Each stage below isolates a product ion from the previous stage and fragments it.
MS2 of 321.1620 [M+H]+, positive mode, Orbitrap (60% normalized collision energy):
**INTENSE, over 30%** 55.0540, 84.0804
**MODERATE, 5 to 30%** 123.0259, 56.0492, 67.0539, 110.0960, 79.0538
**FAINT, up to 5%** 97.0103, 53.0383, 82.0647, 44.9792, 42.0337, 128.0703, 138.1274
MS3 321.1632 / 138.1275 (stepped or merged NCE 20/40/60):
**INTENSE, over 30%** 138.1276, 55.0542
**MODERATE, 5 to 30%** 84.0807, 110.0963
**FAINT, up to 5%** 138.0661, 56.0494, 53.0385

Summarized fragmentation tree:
C17H25N2O2S+, minus C8H9NO2S gives C9H16N+
Which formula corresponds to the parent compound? C17H24N2O2S. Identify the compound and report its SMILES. N(C(=O)N1CCC(OC2CCC2)CC1)C1CC1c1ccsc1. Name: rac-4-cyclobutoxy-N-[(1R,2S)-2-(thiophen-3-yl)cyclopropyl]piperidine-1-carboxamide.
